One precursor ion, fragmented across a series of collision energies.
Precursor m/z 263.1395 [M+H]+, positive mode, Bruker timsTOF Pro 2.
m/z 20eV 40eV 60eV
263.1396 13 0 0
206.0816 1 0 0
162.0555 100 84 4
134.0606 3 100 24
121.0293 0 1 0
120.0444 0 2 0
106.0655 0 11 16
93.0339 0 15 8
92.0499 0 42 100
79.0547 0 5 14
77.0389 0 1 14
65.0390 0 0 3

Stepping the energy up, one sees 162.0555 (C9H8NO2+) lose its lead to 92.0499 (C6H6N+).
formula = C14H18N2O3
smiles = CC(=O)Nc1cccc(C(=O)N2CCOC(C)C2)c1
